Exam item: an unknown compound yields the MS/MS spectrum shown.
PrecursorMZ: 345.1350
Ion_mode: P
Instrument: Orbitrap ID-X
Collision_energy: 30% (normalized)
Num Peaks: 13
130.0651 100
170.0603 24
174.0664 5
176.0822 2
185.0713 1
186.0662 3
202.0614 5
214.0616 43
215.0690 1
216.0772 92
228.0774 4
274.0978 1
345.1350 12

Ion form [M+H]+; neutral M computed as 345.1350 - 1.0073 = 344.1277.
Accurate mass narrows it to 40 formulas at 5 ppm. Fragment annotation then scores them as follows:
C20H16N4O2 +1.2 ppm, 100%
C17H17FN4O3 -2.2 ppm, 100%
C10H14F2N10O2 +2.3 ppm, 100%
C17H20ClF3N2 +2.9 ppm, 97%
Result: C20H16N4O2 (+1.2 ppm, RDBE 15). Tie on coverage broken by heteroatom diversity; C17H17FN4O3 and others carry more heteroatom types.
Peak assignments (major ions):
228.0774 C12H10N3O2+, loss of C8H7N
216.0772 C11H10N3O2+, loss of C9H7N
214.0616 C11H8N3O2+, loss of C9H9N
202.0614 C10H8N3O2+, loss of C10H9N
174.0664 C9H8N3O+, loss of C11H9NO
170.0603 C11H8NO+, loss of C9H9N3O
130.0651 C9H8N+, loss of C11H9N3O2; indolylmethyl (quinolinium)
Structural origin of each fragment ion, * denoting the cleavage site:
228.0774 *CC1C(=O)NCc2nc3ccccc3c(=O)n21
216.0772 *C1C(=O)NCc2nc3ccccc3c(=O)n21
214.0616 *C1C(=O)NCc2nc3ccccc3c(=O)n21
202.0614 *C(=O)NCc1nc2ccccc2c(=O)n1*
Compound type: Organoheterocyclic compounds > Diazanaphthalenes > Benzodiazines
Which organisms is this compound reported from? Aspergillus clavatus
The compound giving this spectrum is Glyantrypine, C20H16N4O2, SMILES C(c1c[nH]c2ccccc12)C1C(=O)NCc2nc3ccccc3c(=O)n21.
